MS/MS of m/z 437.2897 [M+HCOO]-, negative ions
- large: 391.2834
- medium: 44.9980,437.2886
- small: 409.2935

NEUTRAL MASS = 392.2927
CANDIDATE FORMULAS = C25H41FS (+0.5 ppm), C22H42F2OS (-2.4 ppm), C24H40O4 (-3.0 ppm), C22H39F3O2 (+3.3 ppm); 9 CHNOPSFCl formulas within 5 ppm
FORMULA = C24H40O4
CLASS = Steroids and steroid derivatives / Bile acids, alcohols and derivatives
NP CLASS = Terpenoids > Steroids > Cholane steroids
GROUPS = carboxylic acid, alcohol, steroid-type tetracycle
SMILES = CC(CCC(=O)O)C1CCC2C3C(O)CC4CC(O)CCC4(C)C3CCC12C
INSTRUMENT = Orbitrap ID-X
COLLISION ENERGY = 15% (normalized)
